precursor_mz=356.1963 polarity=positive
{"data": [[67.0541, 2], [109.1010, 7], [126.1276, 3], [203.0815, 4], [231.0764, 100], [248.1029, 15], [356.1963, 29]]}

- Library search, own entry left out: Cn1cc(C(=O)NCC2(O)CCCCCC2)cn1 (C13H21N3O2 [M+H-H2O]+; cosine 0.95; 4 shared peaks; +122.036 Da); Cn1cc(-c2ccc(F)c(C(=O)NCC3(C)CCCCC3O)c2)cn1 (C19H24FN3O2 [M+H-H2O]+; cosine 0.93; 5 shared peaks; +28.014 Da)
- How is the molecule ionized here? [M+H]+
- Molecular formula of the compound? C20H25N3O3
- What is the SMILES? O=C(CCCn1c(=O)[nH]c2ccccc2c1=O)NCCC1=CCCCC1
- Which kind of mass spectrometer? Orbitrap ID-X
- CE: NCE 20%
